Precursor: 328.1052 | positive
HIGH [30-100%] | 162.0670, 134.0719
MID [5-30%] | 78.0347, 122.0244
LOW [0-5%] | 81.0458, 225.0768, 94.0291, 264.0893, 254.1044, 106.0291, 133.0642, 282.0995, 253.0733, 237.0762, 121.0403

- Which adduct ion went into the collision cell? [M+H]+
- Empirical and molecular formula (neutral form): C15H13N5O4
- Annotate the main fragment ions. 162.0670 C8H8N3O+; 134.0719 C7H8N3+; 122.0244 C6H4NO2+; 81.0458 C4H5N2+; 78.0347 C5H4N+
- Substructures: carboxylic acid, amide, pyridine, furan
- Annotated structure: O=C(O)c1cccc(C(=O)NCCc2nnc(-c3ccco3)[nH]2)n1
- Instrument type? Bruker timsTOF Pro 2
- Energy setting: 40 eV
- Collision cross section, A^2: 177.9
